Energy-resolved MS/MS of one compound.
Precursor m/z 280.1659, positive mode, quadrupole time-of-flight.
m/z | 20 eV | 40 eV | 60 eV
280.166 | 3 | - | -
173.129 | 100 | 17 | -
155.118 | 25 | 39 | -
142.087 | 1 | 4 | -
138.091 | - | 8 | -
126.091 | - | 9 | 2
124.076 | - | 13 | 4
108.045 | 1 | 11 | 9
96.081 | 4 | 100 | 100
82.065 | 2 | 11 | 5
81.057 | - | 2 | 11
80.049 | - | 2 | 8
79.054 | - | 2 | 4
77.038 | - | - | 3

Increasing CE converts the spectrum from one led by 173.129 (C8H17N2O2+) to one led by 96.081 (C6H10N+).
ADDUCT	[M+H]+
FRAGMENTS	173.129 C8H17N2O2+; 155.118 C8H15N2O+; 124.076 C7H10NO+; 108.045 C6H6NO+; 96.081 C6H10N+; 82.065 C5H8N+; 81.057 C5H7N+
FORMULA	C14H21N3O3
SMILES	CNC(=O)CC1(O)CCCN(C(=O)c2[nH]ccc2C)C1
